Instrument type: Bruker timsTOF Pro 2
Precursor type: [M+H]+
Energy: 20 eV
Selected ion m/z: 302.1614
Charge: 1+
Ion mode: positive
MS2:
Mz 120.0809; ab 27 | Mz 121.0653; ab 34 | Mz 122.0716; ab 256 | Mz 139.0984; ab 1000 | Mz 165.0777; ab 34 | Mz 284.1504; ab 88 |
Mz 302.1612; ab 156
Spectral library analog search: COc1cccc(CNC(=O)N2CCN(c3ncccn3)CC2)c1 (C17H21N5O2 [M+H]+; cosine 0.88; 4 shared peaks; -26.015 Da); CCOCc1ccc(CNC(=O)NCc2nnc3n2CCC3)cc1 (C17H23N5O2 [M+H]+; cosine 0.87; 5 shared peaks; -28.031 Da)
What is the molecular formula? C15H19N5O2
PRECURSOR_FORMULA: C15H20N5O2+
Neutral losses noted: H2O (water) to 284.1504
Structural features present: alcohol; urea; benzene ring
Best-matching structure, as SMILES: C1CCn2ncnc2C1NC(=O)NCc1cccc(CO)c1
